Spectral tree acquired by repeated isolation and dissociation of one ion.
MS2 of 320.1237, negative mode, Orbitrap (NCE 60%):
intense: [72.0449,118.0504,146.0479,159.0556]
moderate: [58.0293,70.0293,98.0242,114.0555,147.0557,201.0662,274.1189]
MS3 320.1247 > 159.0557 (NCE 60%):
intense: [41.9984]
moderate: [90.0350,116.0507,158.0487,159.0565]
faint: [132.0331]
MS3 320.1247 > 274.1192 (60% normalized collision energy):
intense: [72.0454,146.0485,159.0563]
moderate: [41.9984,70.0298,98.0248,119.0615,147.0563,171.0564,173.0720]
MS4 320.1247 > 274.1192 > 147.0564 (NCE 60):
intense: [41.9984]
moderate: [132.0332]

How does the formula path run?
C15H18N3O5- -(C6H11NO4)-> C9H7N2O-
C15H18N3O5- -(CH2O2)-> C14H16N3O3- -(C6H9NO2)-> C8H7N2O-
Question: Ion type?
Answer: [M-H]-
Question: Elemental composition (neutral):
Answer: C15H19N3O5
Question: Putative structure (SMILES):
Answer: CC(O)(CNC(=O)CCCc1ccc2[nH]c(=O)[nH]c2c1)C(=O)O
